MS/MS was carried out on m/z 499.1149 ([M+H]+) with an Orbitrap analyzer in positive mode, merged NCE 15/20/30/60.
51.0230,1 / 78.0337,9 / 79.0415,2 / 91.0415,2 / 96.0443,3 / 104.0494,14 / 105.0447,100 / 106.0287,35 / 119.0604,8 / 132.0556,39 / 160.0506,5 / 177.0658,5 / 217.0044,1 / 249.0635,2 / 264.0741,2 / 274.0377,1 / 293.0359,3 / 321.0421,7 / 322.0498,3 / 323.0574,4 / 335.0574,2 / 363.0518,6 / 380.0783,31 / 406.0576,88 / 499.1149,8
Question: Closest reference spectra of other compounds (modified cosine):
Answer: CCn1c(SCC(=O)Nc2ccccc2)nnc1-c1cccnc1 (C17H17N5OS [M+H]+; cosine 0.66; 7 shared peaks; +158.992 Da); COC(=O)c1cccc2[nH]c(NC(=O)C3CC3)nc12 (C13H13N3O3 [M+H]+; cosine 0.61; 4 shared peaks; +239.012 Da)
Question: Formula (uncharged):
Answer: C23H17F3N6O2S
Question: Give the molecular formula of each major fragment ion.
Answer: 406.0576 C17H11F3N5O2S+; 380.0783 C16H13F3N5OS+; 105.0447 C6H5N2+; 104.0494 C7H6N+; 78.0337 C5H4N+
Question: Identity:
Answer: N-phenyl-N'-[({5-(4-pyridinyl)-4-[3-(trifluoromethyl)phenyl]-4H-1,2,4-triazol-3-yl}sulfanyl)acetyl]urea
Question: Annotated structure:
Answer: O=C(CSc1nnc(-c2ccncc2)n1-c1cccc(C(F)(F)F)c1)NC(=O)Nc1ccccc1
